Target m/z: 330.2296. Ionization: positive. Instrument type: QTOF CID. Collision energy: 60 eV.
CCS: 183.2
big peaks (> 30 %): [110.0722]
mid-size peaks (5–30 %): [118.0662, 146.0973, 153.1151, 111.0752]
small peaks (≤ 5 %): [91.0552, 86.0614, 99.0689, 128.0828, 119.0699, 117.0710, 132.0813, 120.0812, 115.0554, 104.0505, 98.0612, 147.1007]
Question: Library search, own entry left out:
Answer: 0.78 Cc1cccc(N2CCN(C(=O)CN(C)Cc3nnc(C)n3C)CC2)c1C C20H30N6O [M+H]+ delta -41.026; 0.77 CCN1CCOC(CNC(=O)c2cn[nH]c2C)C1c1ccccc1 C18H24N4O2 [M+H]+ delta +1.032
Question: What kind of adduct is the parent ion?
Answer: [M+H]+
Question: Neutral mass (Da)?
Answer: 329.2216
Question: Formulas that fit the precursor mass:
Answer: C10H29ClFN9 (+1.4 ppm), C18H27N5O (+2.3 ppm), C17H32ClN3O (-3.2 ppm), C12H29F2N5O3 (-4.6 ppm), C15H31N5OS (-7.9 ppm); 10 CHNOPSFCl formulas within 10 ppm
Question: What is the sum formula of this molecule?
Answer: C18H27N5O
Question: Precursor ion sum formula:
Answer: C18H28N5O+
Question: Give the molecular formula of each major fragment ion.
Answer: 153.1151 C7H13N4+; 146.0973 C10H12N+; 118.0662 C8H8N+; 110.0722 C5H8N3+; 91.0552 C7H7+
Question: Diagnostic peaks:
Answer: 91.0552 = benzyl/tropylium
Question: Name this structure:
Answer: [(5-ethyl-1H-1,2,4-triazol-3-yl)methyl](methyl){[(2S,3S)-4-methyl-3-phenylmorpholin-2-yl]methyl}amine
Question: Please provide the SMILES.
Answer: c1cccc(C2C(CN(C)Cc3n[nH]c(CC)n3)OCCN2C)c1
